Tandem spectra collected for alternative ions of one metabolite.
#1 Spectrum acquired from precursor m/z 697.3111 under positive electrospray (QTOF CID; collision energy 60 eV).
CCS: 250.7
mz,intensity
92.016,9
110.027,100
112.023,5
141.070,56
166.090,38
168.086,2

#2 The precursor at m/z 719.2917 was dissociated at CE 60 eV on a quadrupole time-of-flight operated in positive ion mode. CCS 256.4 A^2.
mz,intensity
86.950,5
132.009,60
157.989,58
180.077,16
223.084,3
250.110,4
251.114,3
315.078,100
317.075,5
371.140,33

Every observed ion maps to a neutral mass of 348.1519 from 697.3111 as [2M+H]+; 348.1512 from 719.2917 as [2M+Na]+.
Q: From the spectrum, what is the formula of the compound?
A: C18H24N2O3S
Q: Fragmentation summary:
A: from the [2M+Na]+ precursor, 315.078 C14H16N2NaO3S+; 223.084 C12H12N2NaO+; 157.989 C3H5NNaO3S+; 132.009 C2H7NNaO2S+; 86.950 NaO2S+
Q: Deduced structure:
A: CC(C)(C)S(=O)(=O)CCNC(=O)NCc1ccc2ccccc2c1
